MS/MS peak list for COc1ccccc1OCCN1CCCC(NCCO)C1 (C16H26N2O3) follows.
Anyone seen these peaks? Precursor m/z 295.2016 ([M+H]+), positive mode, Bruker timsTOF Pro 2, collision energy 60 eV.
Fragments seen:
* 77.039=51 <C6H5+>
* 82.066=68 <C5H8N+>
* 83.074=100 <C5H9N+>
* 91.055=22 <C7H7+>
* 95.050=17 <C6H7O+>
* 96.081=96 <C6H10N+>
* 110.097=40 <C7H12N+>
* 121.029=43 <C7H5O2+>
